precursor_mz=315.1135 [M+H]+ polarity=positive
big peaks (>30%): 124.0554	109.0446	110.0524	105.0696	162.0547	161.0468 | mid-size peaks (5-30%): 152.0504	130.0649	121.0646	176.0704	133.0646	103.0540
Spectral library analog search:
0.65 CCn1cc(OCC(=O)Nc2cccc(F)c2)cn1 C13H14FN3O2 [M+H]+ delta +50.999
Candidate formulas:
C13H14N8S (0.0 ppm), C17H15FN2O3 (-1.4 ppm), C20H14N2O2 (+2.2 ppm), C18H19O3P (-3.0 ppm), C12H18N4O4S (+4.3 ppm); 30 CHNOPSFCl formulas within 5 ppm
Provide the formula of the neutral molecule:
C17H15FN2O3
What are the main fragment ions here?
124.0554 C7H7FN+, 109.0446 C7H6F+, 105.0696 C8H9+
Equivalents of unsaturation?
11
SMILES:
c1cc(NC(=O)COc2cccc3c2CCNC3=O)ccc1F
Instrument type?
Orbitrap ID-X
Collision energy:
NCE 60
